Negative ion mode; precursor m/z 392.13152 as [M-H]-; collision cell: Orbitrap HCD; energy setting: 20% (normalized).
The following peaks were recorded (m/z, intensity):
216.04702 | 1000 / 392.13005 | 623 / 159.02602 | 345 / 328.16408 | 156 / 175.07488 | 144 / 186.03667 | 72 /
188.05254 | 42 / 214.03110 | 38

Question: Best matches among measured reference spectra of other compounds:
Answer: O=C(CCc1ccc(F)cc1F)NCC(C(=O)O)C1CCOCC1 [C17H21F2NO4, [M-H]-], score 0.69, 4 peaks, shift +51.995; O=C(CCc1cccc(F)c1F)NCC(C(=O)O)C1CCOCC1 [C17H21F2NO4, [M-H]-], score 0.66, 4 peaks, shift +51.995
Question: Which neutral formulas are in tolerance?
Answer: C14H29ClFNO6S (0.0 ppm), C11H23F3N5O5P (-0.2 ppm), C15H27N3O5S2 (-1.1 ppm), C23H23NO3S (-2.7 ppm); 60 CHNOPSFCl formulas within 5 ppm
Question: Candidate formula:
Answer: C23H23NO3S
Question: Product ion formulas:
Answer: 188.05254 C11H10NS-; 186.03667 C11H8NS-; 175.07488 C11H11O2-; 159.02602 C10H7S-
Question: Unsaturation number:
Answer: 13
Question: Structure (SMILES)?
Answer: COc1ccc2c(c1)CCCC2(O)CNC(=O)c1ccc(-c2ccsc2)cc1
